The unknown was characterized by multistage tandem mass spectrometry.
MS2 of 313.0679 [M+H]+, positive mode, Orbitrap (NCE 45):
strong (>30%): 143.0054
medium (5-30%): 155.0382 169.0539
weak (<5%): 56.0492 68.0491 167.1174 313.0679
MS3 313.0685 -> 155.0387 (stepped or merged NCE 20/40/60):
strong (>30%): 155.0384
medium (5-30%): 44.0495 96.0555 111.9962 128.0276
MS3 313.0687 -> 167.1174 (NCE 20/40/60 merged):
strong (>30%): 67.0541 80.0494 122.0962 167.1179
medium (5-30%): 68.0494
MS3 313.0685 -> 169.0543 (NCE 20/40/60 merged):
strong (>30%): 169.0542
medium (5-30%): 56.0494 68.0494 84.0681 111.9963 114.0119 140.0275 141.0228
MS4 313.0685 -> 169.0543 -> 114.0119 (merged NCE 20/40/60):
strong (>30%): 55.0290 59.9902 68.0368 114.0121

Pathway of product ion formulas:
C13H15ClFN4S+ -(C8H8ClF)-> C5H7N4S+
C13H15ClFN4S+ -(C7H6ClF)-> C6H9N4S+ -(C3H5N)-> C3H4N3S+
{"formula": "C13H14ClFN4S", "smiles": "Fc1cccc(Cl)c1CN1CCN(c2cnsn2)CC1"}
